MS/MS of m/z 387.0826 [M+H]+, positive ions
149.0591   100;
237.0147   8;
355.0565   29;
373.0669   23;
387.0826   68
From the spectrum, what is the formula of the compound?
C19H18N2O3S2
Characteristic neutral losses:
CH4O (methanol) to 355.0565
Structural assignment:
COC(=O)c1ccc(CSc2nc3sc4c(c3c(=O)n2C)CCC4)cc1
Instrument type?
Orbitrap ID-X
Energy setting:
NCE 20
